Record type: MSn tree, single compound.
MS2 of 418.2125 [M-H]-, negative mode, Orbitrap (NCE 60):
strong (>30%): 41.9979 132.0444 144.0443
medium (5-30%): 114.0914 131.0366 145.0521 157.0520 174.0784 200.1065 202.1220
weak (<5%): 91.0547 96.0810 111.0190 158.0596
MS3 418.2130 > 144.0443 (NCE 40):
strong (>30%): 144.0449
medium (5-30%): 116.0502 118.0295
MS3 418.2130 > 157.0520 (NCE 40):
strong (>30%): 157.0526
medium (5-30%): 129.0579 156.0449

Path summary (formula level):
C25H28N3O3- -(C16H22N2O2)-> C9H6NO-
formula: C25H29N3O3
class: Organic acids and derivatives > Carboxylic acids and derivatives
name: EiM08-27871
smiles: COc1ccc2[nH]cc(CCNC(=O)C(CC(C)C)N3Cc4ccccc4C3=O)c2c1
